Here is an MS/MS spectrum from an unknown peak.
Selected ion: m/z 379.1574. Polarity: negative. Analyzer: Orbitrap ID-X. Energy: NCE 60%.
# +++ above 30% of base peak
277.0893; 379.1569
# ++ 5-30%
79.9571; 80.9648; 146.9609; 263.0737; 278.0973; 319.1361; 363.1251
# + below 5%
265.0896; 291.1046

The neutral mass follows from [M-H]- as 379.1574 + 1.0073 = 380.1647 Da.
Within 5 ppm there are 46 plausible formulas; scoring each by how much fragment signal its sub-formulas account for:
C14H29N4O4PS -0.1 ppm, 91%
C13H25FN6O4S +1.2 ppm, 95%
C10H26F2N6O5S -1.8 ppm, 90%
C20H28O5S -2.8 ppm, 95%
Tied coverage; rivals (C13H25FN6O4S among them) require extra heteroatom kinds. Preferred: C20H28O5S, -2.8 ppm, RDBE 7.
Diagnostic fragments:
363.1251 C19H23O5S-, loss of CH4
319.1361 C18H23O3S-, loss of C2H4O2
278.0973 C15H18O3S-, loss of C5H9O2
277.0893 C15H17O3S-, loss of C5H10O2
263.0737 C14H15O3S-, loss of C6H12O2
80.9648 HO3S-, loss of C20H26O2
79.9571 O3S-, loss of C20H27O2; SO3 radical anion
Bond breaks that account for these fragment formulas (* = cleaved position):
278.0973 *CC1(C)c2cc(S(=O)(=O)O)c(C(C)C)cc2CCC1*
277.0893 *CC1(C)c2cc(S(=O)(=O)O)c(C(C)C)cc2CCC1*
263.0737 *C1CCc2cc(C(C)C)c(S(=O)(=O)O)cc2C1(*)C
80.9648 *S(=O)(=O)O
Our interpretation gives Ecabet (C20H28O5S): CC(C)c1cc2c(cc1S(=O)(=O)O)C1(C)CCCC(C)(C(=O)O)C1CC2
Stereochemistry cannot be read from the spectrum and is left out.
